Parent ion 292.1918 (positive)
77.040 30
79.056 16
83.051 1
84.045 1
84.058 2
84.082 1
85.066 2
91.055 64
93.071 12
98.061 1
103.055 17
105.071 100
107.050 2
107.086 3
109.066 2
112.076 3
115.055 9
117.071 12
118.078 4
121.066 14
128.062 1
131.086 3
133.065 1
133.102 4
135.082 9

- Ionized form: [M+H]+
- Molecular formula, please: C17H25NO3
- What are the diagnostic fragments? 91.055 = benzyl/tropylium, 77.040 = phenyl
- Resolved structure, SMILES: Cc1cc(OCC(=O)NCC2CCCO2)ccc1C(C)C
- Which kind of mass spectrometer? Bruker timsTOF Pro 2
- Energy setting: 60 eV
- Collision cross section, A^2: 179.9
